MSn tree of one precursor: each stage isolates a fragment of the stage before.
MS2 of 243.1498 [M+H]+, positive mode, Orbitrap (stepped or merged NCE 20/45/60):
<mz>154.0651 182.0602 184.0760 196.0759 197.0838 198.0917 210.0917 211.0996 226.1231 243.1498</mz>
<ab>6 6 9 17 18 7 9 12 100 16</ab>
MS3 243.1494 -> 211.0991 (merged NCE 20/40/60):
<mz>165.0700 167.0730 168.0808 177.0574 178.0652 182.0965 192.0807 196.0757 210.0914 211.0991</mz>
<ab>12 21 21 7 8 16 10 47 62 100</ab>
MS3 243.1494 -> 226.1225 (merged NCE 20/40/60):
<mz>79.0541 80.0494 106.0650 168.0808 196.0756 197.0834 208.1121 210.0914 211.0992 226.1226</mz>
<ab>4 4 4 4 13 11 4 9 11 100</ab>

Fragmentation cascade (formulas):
C15H19N2O+ -(CH6N)-> C14H13NO+
C15H19N2O+ -(H3N)-> C15H16NO+
{"formula": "C15H18N2O", "class": "Quinolones and derivatives", "smiles": "CC=C1C2C=C(C)CC1(N)c1ccc(=O)[nH]c1C2", "name": "Huperzine A"}
